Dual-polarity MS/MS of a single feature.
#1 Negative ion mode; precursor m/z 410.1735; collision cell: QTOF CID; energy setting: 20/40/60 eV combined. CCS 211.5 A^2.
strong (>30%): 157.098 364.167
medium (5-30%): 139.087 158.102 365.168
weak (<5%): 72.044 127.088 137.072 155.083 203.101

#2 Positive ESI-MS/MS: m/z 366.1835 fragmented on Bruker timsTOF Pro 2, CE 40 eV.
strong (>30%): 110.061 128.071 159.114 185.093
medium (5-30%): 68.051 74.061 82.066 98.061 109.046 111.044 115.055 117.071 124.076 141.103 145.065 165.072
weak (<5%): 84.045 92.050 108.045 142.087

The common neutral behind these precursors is 365.1753 from 410.1735 as [M+HCOO]-, 365.1762 from 366.1835 as [M+H]+.
1. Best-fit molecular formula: C18H24FN3O4
2. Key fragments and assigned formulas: from the [M+HCOO]- precursor, 364.167 C18H23FN3O4-, 157.098 C7H13N2O2-, 139.087 C7H11N2O-
3. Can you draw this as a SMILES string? CNC(=O)CC1CN(C(=O)NCc2cccc(OC3CC3)c2F)CC1O
